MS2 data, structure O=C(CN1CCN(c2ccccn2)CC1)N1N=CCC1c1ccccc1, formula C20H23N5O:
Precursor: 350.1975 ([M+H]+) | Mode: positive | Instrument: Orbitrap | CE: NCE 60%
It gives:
**major, above 30% of base peak** 121.0756,147.0913
**moderate, 5-30%** 91.0538,82.0647,96.0441
**minor, below 5%** 56.0492,119.0600,176.1179,95.0599,159.0913,78.0334,94.0647
